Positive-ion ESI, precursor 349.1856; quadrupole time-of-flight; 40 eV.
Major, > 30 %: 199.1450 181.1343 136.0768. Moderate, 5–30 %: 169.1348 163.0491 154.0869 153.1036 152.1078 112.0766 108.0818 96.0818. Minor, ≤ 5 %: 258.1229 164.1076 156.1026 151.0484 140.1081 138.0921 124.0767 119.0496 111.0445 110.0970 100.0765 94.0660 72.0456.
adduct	[M+H]+
formula	C15H23F3N4O2
smiles	CN(C)C(=O)CC1(O)CCCN(Cc2nccn2CC(F)(F)F)C1
